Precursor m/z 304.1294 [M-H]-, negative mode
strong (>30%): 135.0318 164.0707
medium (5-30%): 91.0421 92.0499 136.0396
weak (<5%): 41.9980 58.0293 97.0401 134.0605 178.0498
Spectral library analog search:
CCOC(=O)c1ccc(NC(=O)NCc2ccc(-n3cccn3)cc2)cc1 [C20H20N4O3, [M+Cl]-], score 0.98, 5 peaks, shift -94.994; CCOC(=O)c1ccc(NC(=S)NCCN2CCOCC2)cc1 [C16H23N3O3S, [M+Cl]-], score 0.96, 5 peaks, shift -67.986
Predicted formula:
C15H19N3O4
The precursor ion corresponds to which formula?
C15H18N3O4-
What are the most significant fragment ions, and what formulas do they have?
164.0707 C9H10NO2-; 135.0318 C7H5NO2-; 91.0421 C6H5N-
Ring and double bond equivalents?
8
Substructure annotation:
ester, amide, lactam, secondary amine, benzene ring, piperazine
Identify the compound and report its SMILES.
CCOC(=O)c1ccccc1NC(=O)CC1NCCNC1=O
Which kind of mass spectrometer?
Orbitrap ID-X
CE:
NCE 60
